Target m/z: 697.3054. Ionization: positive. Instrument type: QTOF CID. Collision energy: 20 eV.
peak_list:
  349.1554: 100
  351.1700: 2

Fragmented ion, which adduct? [2M+H]+. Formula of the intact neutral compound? C21H20N2O3. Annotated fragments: 349.1554 C21H21N2O3+.
